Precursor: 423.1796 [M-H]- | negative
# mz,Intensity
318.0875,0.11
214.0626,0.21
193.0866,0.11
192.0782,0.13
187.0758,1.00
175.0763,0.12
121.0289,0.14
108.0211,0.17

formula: C25H28O6
smiles: COc1c(CC(=O)c2cc3c(cc2O)OC(C)(C)C(O)C3)ccc2c1C=CC(C)(C)O2
name: Dihydromunduletone
instrument: Orbitrap ID-X
collision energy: 60% (normalized)
